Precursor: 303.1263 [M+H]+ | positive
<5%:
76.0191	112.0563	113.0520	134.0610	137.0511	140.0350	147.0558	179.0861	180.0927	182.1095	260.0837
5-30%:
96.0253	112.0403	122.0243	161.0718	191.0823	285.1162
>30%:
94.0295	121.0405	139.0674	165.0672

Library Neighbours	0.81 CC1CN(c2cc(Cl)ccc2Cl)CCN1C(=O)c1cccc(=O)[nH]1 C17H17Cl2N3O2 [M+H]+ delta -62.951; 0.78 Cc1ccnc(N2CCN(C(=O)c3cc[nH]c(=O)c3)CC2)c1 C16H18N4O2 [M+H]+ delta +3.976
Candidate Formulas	C8H15FN10S (+1.4 ppm), C15H15FN4O2 (+3.7 ppm), C14H19FO6 (+8.1 ppm); 44 CHNOPSFCl formulas within 10 ppm
Formula	C15H15FN4O2
Fragments	285.1162 C15H14FN4O+, 260.0837 C13H11FN3O2+, 191.0823 C10H11N2O2+, 165.0672 C8H9N2O2+, 139.0674 C7H8FN2+, 137.0511 C7H6FN2+, 122.0243 C6H4NO2+, 96.0253 C5H3FN+
Groups	amide; pyridine; piperazine; aryl fluoride
Smiles	c1cnc(C(=O)N2CCN(c3ccc(F)cn3)CC2)cc1O
Instrument	Bruker timsTOF Pro 2
Collision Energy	40 eV
